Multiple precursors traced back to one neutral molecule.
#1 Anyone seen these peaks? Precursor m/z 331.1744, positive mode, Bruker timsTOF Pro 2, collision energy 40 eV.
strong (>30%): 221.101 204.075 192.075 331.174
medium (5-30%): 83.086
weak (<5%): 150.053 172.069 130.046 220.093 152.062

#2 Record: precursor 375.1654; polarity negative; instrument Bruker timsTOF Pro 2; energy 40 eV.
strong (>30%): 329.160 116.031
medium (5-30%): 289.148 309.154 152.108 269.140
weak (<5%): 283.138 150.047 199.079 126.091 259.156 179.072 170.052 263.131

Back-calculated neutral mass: 330.1671 from 331.1744 as [M+H]+, 330.1672 from 375.1654 as [M+HCOO]-.
What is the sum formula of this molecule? C15H21F3N4O. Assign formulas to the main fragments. from the [M+H]+ precursor, 221.101 C8H12F3N4+, 204.075 C8H9F3N3+, 192.075 C7H9F3N3+, 83.086 C6H11+. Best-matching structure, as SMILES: n1nc2n(c1CNC(=O)C1CCCCC1)CCC(C(F)(F)F)C2.
